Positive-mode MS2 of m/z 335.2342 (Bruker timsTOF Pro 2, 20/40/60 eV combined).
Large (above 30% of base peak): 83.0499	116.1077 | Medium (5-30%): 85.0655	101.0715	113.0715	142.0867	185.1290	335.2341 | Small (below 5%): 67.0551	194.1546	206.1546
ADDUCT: [M+H]+
FORMULA: C19H30N2O3
SMILES: CN(C(=O)NCCOc1cccc(C(C)(C)C)c1)C1CCOCC1
